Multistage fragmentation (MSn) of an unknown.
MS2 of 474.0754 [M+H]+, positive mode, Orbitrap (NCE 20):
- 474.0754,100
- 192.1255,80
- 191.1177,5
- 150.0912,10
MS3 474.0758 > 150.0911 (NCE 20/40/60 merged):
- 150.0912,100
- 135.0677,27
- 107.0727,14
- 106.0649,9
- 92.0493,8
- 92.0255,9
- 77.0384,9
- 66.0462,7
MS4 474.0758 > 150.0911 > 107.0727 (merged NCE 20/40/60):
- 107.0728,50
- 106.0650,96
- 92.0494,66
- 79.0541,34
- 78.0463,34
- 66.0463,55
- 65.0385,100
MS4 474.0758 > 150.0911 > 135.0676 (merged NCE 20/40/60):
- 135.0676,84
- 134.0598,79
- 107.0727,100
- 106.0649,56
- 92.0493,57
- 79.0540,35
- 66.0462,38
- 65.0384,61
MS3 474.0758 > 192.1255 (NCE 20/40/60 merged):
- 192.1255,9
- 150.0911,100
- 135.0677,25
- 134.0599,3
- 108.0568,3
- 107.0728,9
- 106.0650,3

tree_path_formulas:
C19H19F3N3O4S2+ -(C10H7F3N2O3S2)-> C9H12NO+ -(C2H3O)-> C7H9N+
C19H19F3N3O4S2+ -(C10H7F3N2O3S2)-> C9H12NO+ -(CH3)-> C8H9NO+
C19H19F3N3O4S2+ -(C8H3F3NO3S2)-> C11H16N2O+
Q: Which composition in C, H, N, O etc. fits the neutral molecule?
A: C19H18F3N3O4S2
Q: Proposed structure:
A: COc1cccc(N2CCN(S(=O)(=O)c3cc(-c4cc(C(F)(F)F)on4)cs3)CC2)c1
Q: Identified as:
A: 1-(3-METHOXYPHENYL)-4-({4-[5-(TRIFLUOROMETHYL)-1,2-OXAZOL-3-YL]THIOPHEN-2-YL}SULFONYL)PIPERAZINE
